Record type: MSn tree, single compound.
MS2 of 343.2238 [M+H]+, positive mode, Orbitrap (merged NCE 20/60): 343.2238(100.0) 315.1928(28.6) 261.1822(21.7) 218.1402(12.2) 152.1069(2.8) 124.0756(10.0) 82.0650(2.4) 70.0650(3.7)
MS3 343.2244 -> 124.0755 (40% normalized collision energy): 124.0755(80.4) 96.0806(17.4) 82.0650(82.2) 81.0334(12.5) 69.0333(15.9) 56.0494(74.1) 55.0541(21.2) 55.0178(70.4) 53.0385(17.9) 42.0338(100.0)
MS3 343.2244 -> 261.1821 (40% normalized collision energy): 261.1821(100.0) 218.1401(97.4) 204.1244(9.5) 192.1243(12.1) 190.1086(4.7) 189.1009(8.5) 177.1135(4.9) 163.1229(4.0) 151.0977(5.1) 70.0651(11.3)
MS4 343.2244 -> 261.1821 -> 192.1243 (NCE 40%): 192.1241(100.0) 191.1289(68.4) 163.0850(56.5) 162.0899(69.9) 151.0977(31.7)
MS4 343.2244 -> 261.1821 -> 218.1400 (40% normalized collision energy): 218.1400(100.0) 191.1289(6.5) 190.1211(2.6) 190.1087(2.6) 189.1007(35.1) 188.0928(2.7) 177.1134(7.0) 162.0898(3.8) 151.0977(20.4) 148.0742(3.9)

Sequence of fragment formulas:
C18H27N6O+ -(C11H17N5)-> C7H10NO+
C18H27N6O+ -(C5H6O)-> C13H21N6+ -(C4H7N)-> C9H14N5+
C18H27N6O+ -(C5H6O)-> C13H21N6+ -(C2H5N)-> C11H16N5+
{"formula": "C18H26N6O", "name": "1-CYCLOBUTANECARBONYL-4-{3-METHYL-5-PROPYL-[1,2,4]TRIAZOLO[4,3-A]PYRIMIDIN-7-YL}PIPERAZINE", "smiles": "CCCc1cc(N2CCN(C(=O)C3CCC3)CC2)nc2nnc(C)n12"}
